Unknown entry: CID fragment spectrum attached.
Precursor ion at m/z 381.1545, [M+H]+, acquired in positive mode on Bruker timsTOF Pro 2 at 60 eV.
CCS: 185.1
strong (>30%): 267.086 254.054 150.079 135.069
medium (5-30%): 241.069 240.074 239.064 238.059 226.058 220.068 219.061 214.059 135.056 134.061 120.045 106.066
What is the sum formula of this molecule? C18H19F3N4O2
Report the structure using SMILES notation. CC(C)(C)C(=O)N1CCOc2ccc(Nc3nccc(C(F)(F)F)n3)cc21
